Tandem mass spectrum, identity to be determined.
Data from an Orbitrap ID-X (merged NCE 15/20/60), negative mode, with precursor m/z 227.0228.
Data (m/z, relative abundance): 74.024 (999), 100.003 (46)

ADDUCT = [M-H]-
FRAGMENTS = 100.003 C3H2NO3-, 74.024 C2H4NO2-
FORMULA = C9H9ClN2O3
GROUPS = carboxylic acid, urea, benzene ring, aryl chloride
SMILES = O=C(O)CNC(=O)Nc1cccc(Cl)c1
NAME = 2-{[(3-chlorophenyl)carbamoyl]amino}acetic acid
